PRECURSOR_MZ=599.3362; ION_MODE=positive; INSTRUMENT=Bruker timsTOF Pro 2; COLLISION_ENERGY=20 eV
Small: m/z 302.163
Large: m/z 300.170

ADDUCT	[2M+H]+
NEUTRAL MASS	299.1634
FORMULA	C17H21N3O2
PRECURSOR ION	C34H43N6O4+
FRAGMENTS	300.170 C17H22N3O2+
